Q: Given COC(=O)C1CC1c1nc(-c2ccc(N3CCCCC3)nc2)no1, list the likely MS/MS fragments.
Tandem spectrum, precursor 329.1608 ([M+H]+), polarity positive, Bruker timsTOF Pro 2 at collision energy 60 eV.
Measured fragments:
# Ion m/z;Height
103.029;13
104.037;8
105.045;8
118.040;10
119.024;14
120.056;21
131.048;15
132.056;100
136.051;11
147.067;22
148.051;83
158.072;26
173.083;17
174.067;25
185.082;9
186.103;23
188.119;47
201.114;9
202.098;23
204.114;18
Ion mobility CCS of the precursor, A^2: 185.0
